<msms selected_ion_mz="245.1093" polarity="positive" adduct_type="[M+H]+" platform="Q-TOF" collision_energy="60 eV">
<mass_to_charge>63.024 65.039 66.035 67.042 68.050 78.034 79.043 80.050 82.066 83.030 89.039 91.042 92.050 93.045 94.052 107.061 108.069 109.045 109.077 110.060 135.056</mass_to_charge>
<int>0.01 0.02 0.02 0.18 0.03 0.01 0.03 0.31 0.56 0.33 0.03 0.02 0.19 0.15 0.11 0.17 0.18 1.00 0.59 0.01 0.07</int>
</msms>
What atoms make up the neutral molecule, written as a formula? C14H13FN2O. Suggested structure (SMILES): Cc1ncccc1NC(=O)Cc1ccc(F)cc1.
